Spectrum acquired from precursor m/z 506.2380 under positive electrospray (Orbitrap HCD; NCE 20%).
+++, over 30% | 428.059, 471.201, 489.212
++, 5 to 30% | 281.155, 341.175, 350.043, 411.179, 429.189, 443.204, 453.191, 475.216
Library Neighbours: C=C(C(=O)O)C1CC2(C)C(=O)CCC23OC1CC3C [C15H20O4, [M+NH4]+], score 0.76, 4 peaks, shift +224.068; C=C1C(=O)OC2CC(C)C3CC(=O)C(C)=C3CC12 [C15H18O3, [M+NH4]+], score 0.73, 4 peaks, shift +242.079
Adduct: [M+NH4]+
Formula: C26H32O9
Fragments: 489.212 C26H33O9+; 471.201 C26H31O8+; 341.175 C21H25O4+
Neutral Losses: H3N (ammonia from the adduct) to 489.212
Class: Lipids and lipid-like molecules > Steroids and steroid derivatives > Steroid lactones
Name: Terretonin
Smiles: C=C1CC2(O)C3(C)CCC(=O)C(C)(C)C3=C(O)C(=O)C2(C)C2C(=O)OC(C)(C(=O)OC)C(=O)C12C
Reported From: Aspergillus terreus
